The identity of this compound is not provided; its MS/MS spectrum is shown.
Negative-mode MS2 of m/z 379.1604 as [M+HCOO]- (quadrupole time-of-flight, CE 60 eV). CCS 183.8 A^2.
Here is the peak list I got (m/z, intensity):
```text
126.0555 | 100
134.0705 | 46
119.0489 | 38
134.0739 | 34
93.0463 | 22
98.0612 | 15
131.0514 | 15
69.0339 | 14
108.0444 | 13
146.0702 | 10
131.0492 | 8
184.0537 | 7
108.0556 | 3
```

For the [M+HCOO]- case the neutral comes to 379.1604 - 44.9982 = 334.1622 Da.
formula_candidates=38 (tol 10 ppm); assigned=C14H21F3N4O2; error=+1.6 ppm; rdbe=5
The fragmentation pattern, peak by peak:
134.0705 C7H8N3-, loss of C8H14F3NO4
126.0555 C6H8NO2-, loss of C9H14F3N3O2
108.0444 C6H6NO-, loss of C9H16F3N3O3
98.0612 C5H8NO-, loss of C10H14F3N3O3
93.0463 C5H5N2-, loss of C10H17F3N2O4
69.0339 C4H5O-, loss of C11H17F3N4O3
Q: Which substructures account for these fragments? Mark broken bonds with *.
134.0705 *NC(*)c1c(C)nn(C)c1C
126.0555 *C(=O)NCC1(CO)CC1
108.0444 *CC1(CNC(*)=O)CC1
98.0612 *NCC1(CO)CC1
It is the C14H21F3N4O2 compound drawn as Cc1nn(C)c(C)c1C(NC(=O)NCC1(CO)CC1)C(F)(F)F.
